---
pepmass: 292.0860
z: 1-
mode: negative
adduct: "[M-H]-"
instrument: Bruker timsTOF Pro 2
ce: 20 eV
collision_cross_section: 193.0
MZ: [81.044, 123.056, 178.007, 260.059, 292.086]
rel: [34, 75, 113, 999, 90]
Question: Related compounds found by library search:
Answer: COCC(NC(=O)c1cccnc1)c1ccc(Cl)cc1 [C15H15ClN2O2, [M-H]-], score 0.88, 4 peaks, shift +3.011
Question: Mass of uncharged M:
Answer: 293.0931
Question: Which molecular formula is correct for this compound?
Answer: C14H16ClN3O2
Question: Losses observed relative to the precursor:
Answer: CH4O (methanol) to 260.059
Question: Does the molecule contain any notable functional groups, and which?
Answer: amide, methoxy, benzene ring, pyrazole, aryl chloride
Question: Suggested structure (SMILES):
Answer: COCC(NC(=O)c1ccnn1C)c1ccc(Cl)cc1
Question: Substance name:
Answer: N-[1-(4-chlorophenyl)-2-methoxyethyl]-1-methyl-1H-pyrazole-5-carboxamide
